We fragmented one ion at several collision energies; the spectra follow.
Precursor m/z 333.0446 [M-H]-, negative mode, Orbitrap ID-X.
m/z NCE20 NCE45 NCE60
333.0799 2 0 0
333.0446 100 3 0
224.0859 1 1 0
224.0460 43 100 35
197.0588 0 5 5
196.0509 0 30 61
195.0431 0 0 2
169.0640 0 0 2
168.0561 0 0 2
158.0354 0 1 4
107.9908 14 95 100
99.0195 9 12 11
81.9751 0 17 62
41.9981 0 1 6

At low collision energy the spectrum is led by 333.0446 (C17H9N4O2S-); at high energy, 107.9908 (C5H2NS-) takes over.
1. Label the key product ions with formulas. 224.0460 C12H6N3O2-, 196.0509 C11H6N3O-, 107.9908 C5H2NS-
2. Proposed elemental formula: C17H10N4O2S
3. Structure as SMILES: N#Cc1ccsc1C(=O)Nc1ccc2nc(-c3ccco3)[nH]c2c1
